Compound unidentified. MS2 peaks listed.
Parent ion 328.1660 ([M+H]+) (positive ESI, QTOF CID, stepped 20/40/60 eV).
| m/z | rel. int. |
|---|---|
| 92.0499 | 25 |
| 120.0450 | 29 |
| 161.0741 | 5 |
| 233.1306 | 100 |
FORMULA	C18H21N3O3
SMILES	COC1CC(COc2cccnc2)N(C(=O)c2ccc(C)nc2)C1
